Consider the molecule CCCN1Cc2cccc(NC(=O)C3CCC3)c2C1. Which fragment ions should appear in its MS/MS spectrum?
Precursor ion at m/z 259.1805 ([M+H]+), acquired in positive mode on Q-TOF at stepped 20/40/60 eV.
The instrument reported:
259.1812 999
257.1655 109
231.1495 91
229.1344 50
202.1237 86
189.1051 66
188.1080 124
175.1237 54
174.0924 33
160.0765 35
133.0772 52
120.0813 224
118.0657 37
108.0811 58
106.0659 54
91.0546 34
CCS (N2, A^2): 166.6
